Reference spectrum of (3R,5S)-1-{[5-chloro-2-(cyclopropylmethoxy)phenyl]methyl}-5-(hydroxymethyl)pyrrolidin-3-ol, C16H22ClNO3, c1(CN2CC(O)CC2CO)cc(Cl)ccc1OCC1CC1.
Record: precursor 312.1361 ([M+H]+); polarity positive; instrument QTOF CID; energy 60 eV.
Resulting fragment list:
+++ 30-100%	145.065 [C10H9O+] / 125.016 [C7H6Cl+] / 103.055
++ 5-30%	141.011 [C7H6ClO+] / 132.058 / 131.050 [C9H7O+] / 127.055 [C10H7+] / 77.039 [C6H5+]
CCS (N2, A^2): 171.2
